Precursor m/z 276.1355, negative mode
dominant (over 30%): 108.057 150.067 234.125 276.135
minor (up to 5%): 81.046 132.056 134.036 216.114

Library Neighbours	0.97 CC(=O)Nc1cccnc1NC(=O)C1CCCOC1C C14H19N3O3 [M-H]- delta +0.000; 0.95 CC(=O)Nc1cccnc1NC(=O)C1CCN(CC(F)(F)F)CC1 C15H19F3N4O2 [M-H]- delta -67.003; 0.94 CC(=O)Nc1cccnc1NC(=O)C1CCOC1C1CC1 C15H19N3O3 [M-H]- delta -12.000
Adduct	[M-H]-
Candidate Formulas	C14H19N3O3 (+0.5 ppm), C9H19F4N3O2 (+5.2 ppm), C13H24ClNO3 (-6.1 ppm), C12H18F3N3O (+9.3 ppm); 12 CHNOPSFCl formulas within 10 ppm
Formula	C14H19N3O3
Smiles	CC(=O)Nc1cccnc1NC(=O)C1CCCOCC1
Instrument	Bruker timsTOF Pro 2
Collision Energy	stepped 20/40/60 eV
Ccs	167.5
